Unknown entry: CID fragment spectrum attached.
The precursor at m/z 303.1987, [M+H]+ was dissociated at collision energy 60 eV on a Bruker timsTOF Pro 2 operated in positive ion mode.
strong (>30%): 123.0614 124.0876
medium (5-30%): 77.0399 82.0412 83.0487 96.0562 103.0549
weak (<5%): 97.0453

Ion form [M+H]+; neutral M computed as 303.1987 - 1.0073 = 302.1914.
Mass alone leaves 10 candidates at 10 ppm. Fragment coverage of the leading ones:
C14H24F2N4O -1.3 ppm, 100%
C17H23FN4 +2.5 ppm, 100%
C9H22N10O2 -4.3 ppm, 89%
C14H27FN4S -8.7 ppm, 91%
Parsimony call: C17H23FN4 (+2.5 ppm, RDBE 8) beats C14H24F2N4O, which covers the fragments equally but needs more heteroatom kinds.
Reading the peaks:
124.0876 C6H10N3+, loss of C11H14FN
123.0614 C8H8F+, loss of C9H16N4
103.0549 C8H7+, loss of C9H17FN4
82.0412 C3H4N3+, loss of C14H20FN
77.0399 C6H5+, loss of C11H19FN4; phenyl
Candidate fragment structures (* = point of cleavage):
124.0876 *c1nnc2n1CCCC2
123.0614 *Cc1cc(C)ccc1F
103.0549 *Cc1cc(C)ccc1*
All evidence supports C17H23FN4 with the connectivity c12nnc(C(C)(C)NCc3cc(C)ccc3F)n1CCCC2.
